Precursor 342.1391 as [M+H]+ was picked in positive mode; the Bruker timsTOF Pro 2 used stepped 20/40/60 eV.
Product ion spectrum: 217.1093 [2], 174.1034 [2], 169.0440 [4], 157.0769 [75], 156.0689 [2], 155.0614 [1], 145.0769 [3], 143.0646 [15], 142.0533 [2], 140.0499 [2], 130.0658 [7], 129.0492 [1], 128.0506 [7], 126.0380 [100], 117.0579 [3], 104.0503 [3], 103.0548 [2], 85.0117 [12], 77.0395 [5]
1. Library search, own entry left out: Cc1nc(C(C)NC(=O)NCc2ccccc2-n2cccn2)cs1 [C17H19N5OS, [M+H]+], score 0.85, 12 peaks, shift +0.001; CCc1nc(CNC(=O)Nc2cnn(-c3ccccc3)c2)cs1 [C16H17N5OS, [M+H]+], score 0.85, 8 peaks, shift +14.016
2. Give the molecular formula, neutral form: C17H19N5OS
3. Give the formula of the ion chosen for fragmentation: C17H20N5OS+
4. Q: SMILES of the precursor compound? Cc1nc(C(C)NC(=O)NCc2cnn(-c3ccccc3)c2)cs1
